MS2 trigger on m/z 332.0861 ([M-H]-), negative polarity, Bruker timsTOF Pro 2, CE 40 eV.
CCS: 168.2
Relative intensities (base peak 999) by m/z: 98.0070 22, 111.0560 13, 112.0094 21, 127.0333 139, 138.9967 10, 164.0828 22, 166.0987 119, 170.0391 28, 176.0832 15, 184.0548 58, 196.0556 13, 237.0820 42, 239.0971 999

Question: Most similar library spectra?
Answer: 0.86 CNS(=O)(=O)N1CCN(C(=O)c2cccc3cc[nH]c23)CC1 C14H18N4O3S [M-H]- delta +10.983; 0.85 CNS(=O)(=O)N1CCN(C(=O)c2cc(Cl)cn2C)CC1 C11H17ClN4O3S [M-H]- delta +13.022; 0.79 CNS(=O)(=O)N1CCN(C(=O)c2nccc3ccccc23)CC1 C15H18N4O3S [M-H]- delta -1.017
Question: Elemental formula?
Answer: C11H19N5O3S2
Question: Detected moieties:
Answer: amide; sulfonamide; piperazine
Question: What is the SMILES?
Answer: CNc1snc(C)c1C(=O)N1CCN(S(=O)(=O)NC)CC1
